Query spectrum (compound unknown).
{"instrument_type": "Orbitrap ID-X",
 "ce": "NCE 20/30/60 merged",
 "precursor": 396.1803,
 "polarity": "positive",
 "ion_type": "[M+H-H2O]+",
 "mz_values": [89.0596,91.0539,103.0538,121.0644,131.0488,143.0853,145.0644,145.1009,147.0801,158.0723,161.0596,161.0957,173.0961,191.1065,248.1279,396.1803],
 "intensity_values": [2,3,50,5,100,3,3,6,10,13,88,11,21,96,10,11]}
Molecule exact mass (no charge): 413.1838. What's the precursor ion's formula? C23H26NO5+. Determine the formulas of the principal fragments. 191.1065 C12H15O2+, 173.0961 C12H13O+, 161.0596 C10H9O2+, 131.0488 C9H7O+, 103.0538 C8H7+. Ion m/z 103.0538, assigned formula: C8H7+. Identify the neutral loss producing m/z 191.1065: C11H11NO3. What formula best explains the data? C23H27NO6. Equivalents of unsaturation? 11. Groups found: amide; alcohol; methoxy; benzene ring. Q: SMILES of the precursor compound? COc1ccccc1C1(C(=O)NCCC(O)c2ccc3c(c2)OCO3)CCOCC1.
